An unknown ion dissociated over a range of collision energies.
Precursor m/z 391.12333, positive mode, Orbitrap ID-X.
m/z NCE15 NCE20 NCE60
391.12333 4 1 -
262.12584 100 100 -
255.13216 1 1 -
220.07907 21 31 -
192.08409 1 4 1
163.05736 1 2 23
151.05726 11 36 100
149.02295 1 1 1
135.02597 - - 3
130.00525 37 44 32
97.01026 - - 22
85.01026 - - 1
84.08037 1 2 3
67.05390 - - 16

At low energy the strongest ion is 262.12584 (C15H20NOS+), but at high energy 151.05726 (C9H11S+) outgrows it.
1. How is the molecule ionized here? [M+H]+
2. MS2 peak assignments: 262.12584 C15H20NOS+; 220.07907 C12H14NOS+; 163.05736 C10H11S+; 151.05726 C9H11S+; 130.00525 C5H5ClNO+; 97.01026 C5H5S+; 67.05390 C5H7+
3. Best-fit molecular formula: C20H23ClN2O2S
4. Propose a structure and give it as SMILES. O=C(N1CCC(Oc2ccncc2Cl)CC1)C1(c2cccs2)CCCC1
